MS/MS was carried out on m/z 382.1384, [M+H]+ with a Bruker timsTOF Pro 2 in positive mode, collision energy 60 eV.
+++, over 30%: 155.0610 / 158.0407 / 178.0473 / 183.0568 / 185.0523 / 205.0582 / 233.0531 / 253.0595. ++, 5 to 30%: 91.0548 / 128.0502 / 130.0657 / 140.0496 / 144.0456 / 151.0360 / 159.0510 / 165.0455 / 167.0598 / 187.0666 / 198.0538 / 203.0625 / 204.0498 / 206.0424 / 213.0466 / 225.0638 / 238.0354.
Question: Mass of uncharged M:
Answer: 381.1300
Question: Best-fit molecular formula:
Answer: C18H18F3N3O3
Question: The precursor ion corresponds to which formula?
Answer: C18H19F3N3O3+
Question: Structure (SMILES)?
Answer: Cc1ccccc1-n1ncc(C(=O)N2CCC(C)(C(=O)O)C2)c1C(F)(F)F
